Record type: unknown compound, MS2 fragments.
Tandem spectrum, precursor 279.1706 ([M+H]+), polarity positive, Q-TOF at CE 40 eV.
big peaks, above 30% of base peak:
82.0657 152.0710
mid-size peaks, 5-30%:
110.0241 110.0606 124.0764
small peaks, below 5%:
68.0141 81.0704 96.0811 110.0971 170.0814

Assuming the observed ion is [M+H]+, M is 279.1706 - 1.0073 = 278.1633 Da.
The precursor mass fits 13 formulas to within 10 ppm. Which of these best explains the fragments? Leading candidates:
C15H22N2O3 +1.0 ppm, 97%
C8H22N8OS -1.5 ppm, 37%
C9H23N6O2P +4.7 ppm, 39%
C8H19FN8O2 +6.6 ppm, 37%
Highest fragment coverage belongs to C15H22N2O3, which deviates by +1.0 ppm and has RDBE 6.
Given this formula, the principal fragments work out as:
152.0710 C8H10NO2+, loss of C7H13NO
124.0764 C7H10NO+, loss of C8H13NO2
110.0606 C6H8NO+, loss of C9H15NO2
110.0241 C5H4NO2+, loss of C10H19NO
96.0811 C6H10N+, loss of C9H13NO3
82.0657 C5H8N+, loss of C10H15NO3
81.0704 C6H9+, loss of C9H14N2O3
Spectrum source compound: Cc1oc(C(C)C)nc1C(=O)N1CC2CCC(O)C2C1, C15H22N2O3.
The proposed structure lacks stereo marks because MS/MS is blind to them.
